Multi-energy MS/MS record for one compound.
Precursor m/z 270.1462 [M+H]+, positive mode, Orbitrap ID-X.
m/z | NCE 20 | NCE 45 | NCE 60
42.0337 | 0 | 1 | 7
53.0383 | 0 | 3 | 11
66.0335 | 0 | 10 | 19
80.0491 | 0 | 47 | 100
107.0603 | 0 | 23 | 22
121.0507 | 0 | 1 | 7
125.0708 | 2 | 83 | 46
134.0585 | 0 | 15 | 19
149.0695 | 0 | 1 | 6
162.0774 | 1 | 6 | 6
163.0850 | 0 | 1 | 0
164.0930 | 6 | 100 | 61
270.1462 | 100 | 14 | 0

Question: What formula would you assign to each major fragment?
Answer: 164.0930 C7H10N5+; 134.0585 C6H6N4+; 107.0603 C6H7N2+
Question: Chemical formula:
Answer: C13H15N7
Question: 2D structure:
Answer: CN(C)c1ncnc2c1ncn2Cc1cnc(C)cn1
